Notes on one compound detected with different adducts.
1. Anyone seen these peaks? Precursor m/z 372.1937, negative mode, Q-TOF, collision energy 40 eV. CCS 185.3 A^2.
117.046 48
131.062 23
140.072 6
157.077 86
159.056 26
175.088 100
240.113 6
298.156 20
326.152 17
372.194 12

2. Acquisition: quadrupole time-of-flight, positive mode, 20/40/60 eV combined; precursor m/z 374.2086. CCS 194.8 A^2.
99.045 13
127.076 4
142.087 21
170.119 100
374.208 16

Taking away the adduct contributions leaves 373.2010 from 372.1937 as [M-H]-; 373.2013 from 374.2086 as [M+H]+.
Question: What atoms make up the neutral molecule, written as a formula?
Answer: C20H27N3O4
Question: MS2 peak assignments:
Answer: from the [M-H]- precursor, 175.088 C10H11N2O-, 159.056 C9H7N2O-, 157.077 C10H9N2-, 131.062 C8H7N2-, 117.046 C7H5N2-
Question: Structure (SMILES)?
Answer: CCOC(=O)C1CCCN(CC(=O)N2c3ccccc3NC(=O)C2(C)C)C1
